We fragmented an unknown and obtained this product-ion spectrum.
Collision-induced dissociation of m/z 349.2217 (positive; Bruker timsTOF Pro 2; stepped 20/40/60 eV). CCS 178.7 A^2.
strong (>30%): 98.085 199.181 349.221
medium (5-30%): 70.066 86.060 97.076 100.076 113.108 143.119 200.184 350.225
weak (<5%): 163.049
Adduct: [M+H]+
Formula: C16H27F3N4O
Smiles: CC(C)(C)C(O)CN1CCN(Cc2nccn2CC(F)(F)F)CC1
